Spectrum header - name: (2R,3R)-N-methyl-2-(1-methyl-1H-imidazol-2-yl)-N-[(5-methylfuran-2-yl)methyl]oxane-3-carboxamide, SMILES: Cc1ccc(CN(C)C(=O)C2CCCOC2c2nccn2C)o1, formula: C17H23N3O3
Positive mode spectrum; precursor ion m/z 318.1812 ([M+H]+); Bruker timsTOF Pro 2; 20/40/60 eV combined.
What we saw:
strong (>30%): 95.050 193.098 224.140
medium (5-30%): 167.118 318.182
weak (<5%): 109.040 111.044 120.068 121.077 122.084 147.093 149.108
